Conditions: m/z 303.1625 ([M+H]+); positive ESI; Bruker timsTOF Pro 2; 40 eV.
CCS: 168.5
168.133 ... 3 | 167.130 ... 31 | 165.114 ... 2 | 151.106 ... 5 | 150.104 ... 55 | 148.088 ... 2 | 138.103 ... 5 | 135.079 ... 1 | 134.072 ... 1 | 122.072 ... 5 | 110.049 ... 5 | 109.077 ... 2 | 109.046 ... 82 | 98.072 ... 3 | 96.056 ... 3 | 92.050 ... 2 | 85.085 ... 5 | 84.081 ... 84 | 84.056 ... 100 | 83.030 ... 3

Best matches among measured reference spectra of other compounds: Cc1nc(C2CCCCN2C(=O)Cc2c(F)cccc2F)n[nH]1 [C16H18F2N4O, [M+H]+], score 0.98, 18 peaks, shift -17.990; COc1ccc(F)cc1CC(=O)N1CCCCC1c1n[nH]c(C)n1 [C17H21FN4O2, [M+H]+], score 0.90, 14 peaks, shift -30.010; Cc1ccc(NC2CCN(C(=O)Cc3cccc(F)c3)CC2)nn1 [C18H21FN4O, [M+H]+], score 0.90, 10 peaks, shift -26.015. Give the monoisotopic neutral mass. 302.1543. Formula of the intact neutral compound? C16H19FN4O. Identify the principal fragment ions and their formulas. 109.046 C7H6F+; 98.072 C4H8N3+; 84.081 C5H10N+; 84.056 C3H6N3+. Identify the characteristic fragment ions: 109.046 = fluorobenzyl, 84.081 = tetrahydropyridinium (piperidine type). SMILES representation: Cc1nc(C2CCCCN2C(=O)Cc2ccccc2F)n[nH]1. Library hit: 2-(2-fluorophenyl)-1-[2-(5-methyl-1H-1,2,4-triazol-3-yl)piperidin-1-yl]ethan-1-one.
